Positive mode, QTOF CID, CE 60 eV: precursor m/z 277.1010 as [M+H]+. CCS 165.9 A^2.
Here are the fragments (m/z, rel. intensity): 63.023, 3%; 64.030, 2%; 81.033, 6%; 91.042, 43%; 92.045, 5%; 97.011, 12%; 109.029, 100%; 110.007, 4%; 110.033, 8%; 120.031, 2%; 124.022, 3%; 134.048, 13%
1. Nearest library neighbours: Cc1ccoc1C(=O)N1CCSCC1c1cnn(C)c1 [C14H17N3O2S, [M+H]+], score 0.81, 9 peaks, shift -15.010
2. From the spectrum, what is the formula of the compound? C14H16N2O2S
3. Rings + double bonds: 8
4. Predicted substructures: amide, thioether, pyridine, furan
5. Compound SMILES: CCSCc1ccnc(NC(=O)c2occc2C)c1
